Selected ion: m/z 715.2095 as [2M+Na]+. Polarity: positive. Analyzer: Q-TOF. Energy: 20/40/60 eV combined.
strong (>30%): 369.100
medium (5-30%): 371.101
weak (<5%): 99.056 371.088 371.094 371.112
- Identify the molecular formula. C16H18N4O3S
- Give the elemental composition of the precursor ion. C32H36N8NaO6S2+
- What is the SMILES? CCc1noc2ncc(S(=O)(=O)N(CC)Cc3ccccn3)cc12
